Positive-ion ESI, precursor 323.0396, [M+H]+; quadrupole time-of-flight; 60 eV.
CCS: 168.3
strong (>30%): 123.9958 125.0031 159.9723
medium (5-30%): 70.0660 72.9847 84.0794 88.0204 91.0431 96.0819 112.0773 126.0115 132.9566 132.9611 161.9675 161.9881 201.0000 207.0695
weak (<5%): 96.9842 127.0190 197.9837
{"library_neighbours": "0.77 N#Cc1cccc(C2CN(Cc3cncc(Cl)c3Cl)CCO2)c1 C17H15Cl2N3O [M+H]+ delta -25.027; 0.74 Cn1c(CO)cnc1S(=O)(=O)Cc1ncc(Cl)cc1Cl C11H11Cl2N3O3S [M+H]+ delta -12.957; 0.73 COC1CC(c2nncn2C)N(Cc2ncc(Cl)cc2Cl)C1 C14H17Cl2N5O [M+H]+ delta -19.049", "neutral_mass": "322.0310", "formula": "C12H16Cl2N2O2S", "diagnostic_ions": "84.0794 = tetrahydropyridinium (piperidine type)", "rdbe": "5", "smiles": "CS(=O)(=O)C1CCCN(Cc2cncc(Cl)c2Cl)C1"}
